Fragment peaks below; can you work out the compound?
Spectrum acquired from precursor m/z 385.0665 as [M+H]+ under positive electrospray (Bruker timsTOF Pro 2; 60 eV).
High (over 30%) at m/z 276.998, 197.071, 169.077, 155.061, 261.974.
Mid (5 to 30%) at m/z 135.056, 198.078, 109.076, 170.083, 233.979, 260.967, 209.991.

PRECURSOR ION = C18H18BrN4O+
FORMULA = C18H17BrN4O
RDBE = 12
SMILES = CCc1c(C(=O)Nc2cnccc2C)cnn1-c1ccc(Br)cc1
